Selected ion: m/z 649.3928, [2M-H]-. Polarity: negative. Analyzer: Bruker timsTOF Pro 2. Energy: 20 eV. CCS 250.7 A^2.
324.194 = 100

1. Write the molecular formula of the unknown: C16H27N3O4
2. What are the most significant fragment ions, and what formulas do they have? 324.194 C16H26N3O4-
